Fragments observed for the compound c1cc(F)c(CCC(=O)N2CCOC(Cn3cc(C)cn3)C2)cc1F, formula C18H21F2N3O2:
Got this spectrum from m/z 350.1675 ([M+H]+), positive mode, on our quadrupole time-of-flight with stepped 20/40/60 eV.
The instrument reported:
intense [> 30 %]: 182.129 350.169. moderate [5–30 %]: 100.076 101.039 121.045 127.036 139.087 141.051. faint [≤ 5 %]: 83.061 95.061 109.077 121.077 268.115.
